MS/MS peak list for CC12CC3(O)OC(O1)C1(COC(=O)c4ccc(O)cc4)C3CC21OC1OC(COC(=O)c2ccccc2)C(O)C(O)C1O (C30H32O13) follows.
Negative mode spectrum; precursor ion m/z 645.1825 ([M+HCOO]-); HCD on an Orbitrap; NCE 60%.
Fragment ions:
BIG PEAKS, >30%	93.0339, 137.0236
MID-SIZE PEAKS, 5-30%	121.0288, 135.0444, 165.0548
SMALL PEAKS, <5%	123.0444, 149.0600, 151.0392, 177.0548
